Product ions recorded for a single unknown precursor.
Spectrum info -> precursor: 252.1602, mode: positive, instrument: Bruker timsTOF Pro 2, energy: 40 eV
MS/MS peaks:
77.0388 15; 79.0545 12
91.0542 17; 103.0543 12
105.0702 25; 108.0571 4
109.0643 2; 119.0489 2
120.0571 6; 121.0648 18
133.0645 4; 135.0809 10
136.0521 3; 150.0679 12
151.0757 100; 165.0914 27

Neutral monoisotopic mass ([M+H]+): 252.1602 - 1.0073 = 251.1529 Da
For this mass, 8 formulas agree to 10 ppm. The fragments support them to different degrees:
C14H21NO3 +3.1 ppm, 100%
C8H22N5O2P +7.2 ppm, 62%
C7H18FN7O2 +9.2 ppm, 83%
Highest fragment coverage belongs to C14H21NO3, which deviates by +3.1 ppm and has RDBE 5.
With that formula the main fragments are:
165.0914 C10H13O2+, loss of C4H9NO
151.0757 C9H11O2+, loss of C5H11NO
121.0648 C8H9O+, loss of C6H13NO2
105.0702 C8H9+, loss of C6H13NO3
103.0543 C8H7+, loss of C6H15NO3
91.0542 C7H7+, loss of C7H15NO3; benzyl/tropylium
77.0388 C6H5+, loss of C8H17NO3; phenyl
Thus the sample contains 3-(3,5-dimethoxyphenyl)-N-(propan-2-yl)propanamide (C14H21NO3), drawn as C(CC(=O)NC(C)C)c1cc(OC)cc(OC)c1.
